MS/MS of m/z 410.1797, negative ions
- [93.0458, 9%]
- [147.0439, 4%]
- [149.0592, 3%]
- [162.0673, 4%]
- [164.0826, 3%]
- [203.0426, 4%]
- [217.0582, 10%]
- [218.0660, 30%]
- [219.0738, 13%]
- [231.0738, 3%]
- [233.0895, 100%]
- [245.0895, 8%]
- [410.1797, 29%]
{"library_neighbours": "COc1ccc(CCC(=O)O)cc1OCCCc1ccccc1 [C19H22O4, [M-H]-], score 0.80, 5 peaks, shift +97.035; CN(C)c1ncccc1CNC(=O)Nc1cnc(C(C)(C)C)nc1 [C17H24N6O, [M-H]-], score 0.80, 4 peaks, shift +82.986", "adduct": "[M-H]-", "neutral_mass": "411.1871", "candidate_formulas": "C22H23F2N5O (-0.2 ppm), C18H30N5O2PS (+2.9 ppm), C15H30ClN5O6 (-3.6 ppm); 44 CHNOPSFCl formulas within 5 ppm", "formula": "C22H23F2N5O", "smiles": "CN(C)C(=O)c1cccnc1N1CCC(c2ncc(-c3ccc(F)c(F)c3)[nH]2)CC1", "instrument": "Orbitrap ID-X, MSn scans merged into one pseudo-MS2", "collision_energy": "NCE 20/40/45/60 merged"}
